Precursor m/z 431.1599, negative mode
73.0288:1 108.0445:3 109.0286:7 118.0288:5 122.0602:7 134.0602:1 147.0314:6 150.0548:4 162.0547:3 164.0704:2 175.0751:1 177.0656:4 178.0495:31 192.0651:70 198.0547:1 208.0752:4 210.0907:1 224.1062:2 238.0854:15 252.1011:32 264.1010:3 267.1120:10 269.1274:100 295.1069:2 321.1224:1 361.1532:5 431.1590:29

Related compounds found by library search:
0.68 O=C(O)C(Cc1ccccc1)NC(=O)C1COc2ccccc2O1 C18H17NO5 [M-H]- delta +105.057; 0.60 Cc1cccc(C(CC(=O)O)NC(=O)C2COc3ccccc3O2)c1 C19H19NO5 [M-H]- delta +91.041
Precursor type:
[M-H]-
Chemical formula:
C25H24N2O5
Can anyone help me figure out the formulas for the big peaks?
269.1274 C16H17N2O2-, 252.1011 C16H14NO2-, 238.0854 C15H12NO2-, 192.0651 C10H10NO3-, 178.0495 C9H8NO3-
Common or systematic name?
EiM08-08788
SMILES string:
COc1cccc(NC(=O)C(Cc2ccccc2)NC(=O)C2COc3ccccc3O2)c1
Instrument:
Orbitrap ID-X
CE:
20% (normalized)
